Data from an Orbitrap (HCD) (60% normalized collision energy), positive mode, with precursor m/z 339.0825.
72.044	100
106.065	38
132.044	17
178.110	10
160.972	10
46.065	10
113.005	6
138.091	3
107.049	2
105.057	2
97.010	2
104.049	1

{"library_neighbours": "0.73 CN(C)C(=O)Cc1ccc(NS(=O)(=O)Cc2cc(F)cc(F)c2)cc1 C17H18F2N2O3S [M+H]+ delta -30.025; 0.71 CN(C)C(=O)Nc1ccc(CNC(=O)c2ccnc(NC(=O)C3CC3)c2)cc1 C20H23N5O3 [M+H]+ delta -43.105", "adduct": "[M+H]+", "candidate_formulas": "C14H20ClFO4S (-0.8 ppm), C15H18N2O3S2 (-2.0 ppm), C8H21ClFN4O3PS (+2.3 ppm), C16H19O4PS (+3.1 ppm); 54 CHNOPSFCl formulas within 5 ppm", "formula": "C15H18N2O3S2", "precursor_ion": "C15H19N2O3S2+", "smiles": "Cc1ccc(S(=O)(=O)Nc2ccc(CC(=O)N(C)C)cc2)s1"}
